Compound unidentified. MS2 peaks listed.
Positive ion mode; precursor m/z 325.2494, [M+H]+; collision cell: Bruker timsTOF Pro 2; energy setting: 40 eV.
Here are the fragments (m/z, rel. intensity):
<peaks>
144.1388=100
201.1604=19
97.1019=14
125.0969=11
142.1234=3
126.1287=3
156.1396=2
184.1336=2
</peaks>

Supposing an [M+H]+ ion, M works out to 325.2494 - 1.0073 = 324.2421 Da.
My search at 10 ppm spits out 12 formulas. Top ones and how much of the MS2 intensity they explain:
C11H32N8OS +0.4 ppm, 92%
C18H32N2O3 +2.6 ppm, 100%
C12H33N6O2P +5.7 ppm, 93%
C11H29FN8O2 +7.3 ppm, 92%
C13H30F2N6O -8.6 ppm, 92%
With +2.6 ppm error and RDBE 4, C18H32N2O3 fits the fragments better than the alternatives.
Assigned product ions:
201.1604 C10H21N2O2+, loss of C8H12O
144.1388 C8H18NO+, loss of C10H15NO2
142.1234 C8H16NO+, loss of C10H17NO2
125.0969 C8H13O+, loss of C10H20N2O2
97.1019 C7H13+, loss of C11H20N2O3
Each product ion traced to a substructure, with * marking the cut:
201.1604 *NCC(=O)N1CCC(CCCO)CC1
144.1388 *N1CCC(CCCO)CC1
142.1234 *N1CCC(CCCO)CC1
125.0969 *C(=O)CC1CCCCC1
Our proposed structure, C(CO)CC1CCN(C(=O)CNC(=O)CC2CCCCC2)CC1, matches the formula C18H32N2O3.
